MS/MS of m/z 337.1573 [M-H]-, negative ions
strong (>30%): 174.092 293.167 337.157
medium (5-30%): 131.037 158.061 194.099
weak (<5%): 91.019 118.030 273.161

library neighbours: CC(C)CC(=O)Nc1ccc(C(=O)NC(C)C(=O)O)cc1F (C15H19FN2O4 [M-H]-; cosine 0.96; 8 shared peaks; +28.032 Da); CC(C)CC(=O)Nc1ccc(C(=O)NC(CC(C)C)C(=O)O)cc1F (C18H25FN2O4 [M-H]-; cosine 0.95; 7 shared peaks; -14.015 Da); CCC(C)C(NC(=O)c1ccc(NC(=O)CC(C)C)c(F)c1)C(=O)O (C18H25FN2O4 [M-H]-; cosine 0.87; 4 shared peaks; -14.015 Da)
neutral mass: 338.1642
candidate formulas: C17H23FN2O4 (+1.2 ppm), C11H24FN6O3P (+4.2 ppm), C16H28ClFO4 (-4.3 ppm), C12H21F3N6O2 (-9.6 ppm); 43 CHNOPSFCl formulas within 10 ppm
formula: C17H23FN2O4
fragments: 293.167 C16H22FN2O2-; 194.099 C11H13FNO-; 174.092 C11H12NO-; 158.061 C10H8NO-; 131.037 C8H5NO-
smiles: CC(C)CC(=O)Nc1ccc(C(=O)NC(C(=O)O)C(C)C)cc1F
instrument: Bruker timsTOF Pro 2
collision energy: 20/40/60 eV combined
ccs: 194.3
